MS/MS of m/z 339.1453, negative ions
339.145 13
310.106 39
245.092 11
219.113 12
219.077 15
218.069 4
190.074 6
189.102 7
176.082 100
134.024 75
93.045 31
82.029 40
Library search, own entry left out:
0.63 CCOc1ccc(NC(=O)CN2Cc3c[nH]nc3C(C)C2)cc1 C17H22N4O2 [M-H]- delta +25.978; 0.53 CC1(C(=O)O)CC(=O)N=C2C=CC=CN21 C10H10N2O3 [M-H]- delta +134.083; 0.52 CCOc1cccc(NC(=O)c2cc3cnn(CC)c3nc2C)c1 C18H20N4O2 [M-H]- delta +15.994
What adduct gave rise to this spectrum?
[M-H]-
State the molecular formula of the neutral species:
C18H20N4O3
Q: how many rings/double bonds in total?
11
Which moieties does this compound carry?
lactam; urea; benzene ring; pyridine; piperazine
Which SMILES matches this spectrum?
c1ccc(N2CCN(C(=O)Nc3ccc(OCC)cc3)CC2=O)cn1
Instrument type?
Orbitrap ID-X
CE:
NCE 30
